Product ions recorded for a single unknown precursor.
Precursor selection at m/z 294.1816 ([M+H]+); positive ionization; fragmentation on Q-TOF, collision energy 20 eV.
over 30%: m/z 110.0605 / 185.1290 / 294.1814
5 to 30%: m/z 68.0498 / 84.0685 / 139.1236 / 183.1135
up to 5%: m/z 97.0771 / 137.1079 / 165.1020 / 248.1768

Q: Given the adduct [M+H]+, what is the neutral mass? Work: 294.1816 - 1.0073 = 293.1743 Da.
Tolerance 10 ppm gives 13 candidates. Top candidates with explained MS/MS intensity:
C15H23N3O3 +1.3 ppm, 99%
C12H24FN3O4 -2.6 ppm, 53%
C9H24N7O2P +4.8 ppm, 98%
C8H20FN9O2 +6.6 ppm, 56%
Note: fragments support C15H23N3O3 best. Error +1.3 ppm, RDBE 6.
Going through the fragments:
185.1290 C9H17N2O2+, loss of C6H7NO
183.1135 C9H15N2O2+, loss of C6H9NO
139.1236 C8H15N2+, loss of C7H9NO3
110.0605 C6H8NO+, loss of C9H16N2O2
84.0685 C4H8N2+, loss of C11H16NO3
So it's Cc1noc(C)c1CN1CCN(C(C(=O)O)C2CC2)CC1, which fits C15H23N3O3.
